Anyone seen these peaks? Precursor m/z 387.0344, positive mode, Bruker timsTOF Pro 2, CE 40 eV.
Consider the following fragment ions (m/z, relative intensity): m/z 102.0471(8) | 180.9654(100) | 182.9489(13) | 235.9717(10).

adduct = [M+H]+
formula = C18H15BrN2O3
smiles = COC(=O)c1cccc(NCc2ncc(-c3ccccc3Br)o2)c1
